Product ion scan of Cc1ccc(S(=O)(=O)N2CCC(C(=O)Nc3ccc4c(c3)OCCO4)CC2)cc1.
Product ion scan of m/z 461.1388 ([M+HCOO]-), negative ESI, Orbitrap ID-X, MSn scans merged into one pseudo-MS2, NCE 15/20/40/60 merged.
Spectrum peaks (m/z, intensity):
> 30 %: 170.0272 415.1332. 5–30 %: 44.9976 106.0656 122.0241 155.0164. ≤ 5 %: 63.9619 149.0110.
